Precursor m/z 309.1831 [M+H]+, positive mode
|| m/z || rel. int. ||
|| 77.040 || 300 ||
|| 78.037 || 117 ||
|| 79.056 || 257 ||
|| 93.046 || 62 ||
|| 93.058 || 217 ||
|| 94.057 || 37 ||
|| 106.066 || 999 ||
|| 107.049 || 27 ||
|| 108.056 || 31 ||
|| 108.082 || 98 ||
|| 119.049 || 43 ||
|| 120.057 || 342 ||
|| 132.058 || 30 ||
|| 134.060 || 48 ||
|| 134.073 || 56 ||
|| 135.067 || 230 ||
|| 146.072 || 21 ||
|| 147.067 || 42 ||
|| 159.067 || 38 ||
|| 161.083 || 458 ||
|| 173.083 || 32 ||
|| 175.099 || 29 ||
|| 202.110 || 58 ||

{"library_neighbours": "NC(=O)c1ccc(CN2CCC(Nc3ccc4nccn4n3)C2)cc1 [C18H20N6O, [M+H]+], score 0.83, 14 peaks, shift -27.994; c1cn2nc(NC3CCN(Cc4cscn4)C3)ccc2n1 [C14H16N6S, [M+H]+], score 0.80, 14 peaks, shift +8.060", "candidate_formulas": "C17H20N6 (+2.9 ppm), C9H21F5N6 (+3.4 ppm), C12H26FN4O2P (-6.2 ppm), C16H27F3S (-8.9 ppm); 24 CHNOPSFCl formulas within 10 ppm", "formula": "C17H20N6", "rdbe": "11", "groups": "tertiary amine, pyridine, pyrrolidine, imidazole", "name": "N-{imidazo[1,2-b]pyridazin-6-yl}-1-[(2-methylpyridin-3-yl)methyl]pyrrolidin-3-amine", "smiles": "Cc1ncccc1CN1CCC(Nc2ccc3nccn3n2)C1", "instrument": "Bruker timsTOF Pro 2", "collision_energy": "60 eV", "ccs": "178.5"}
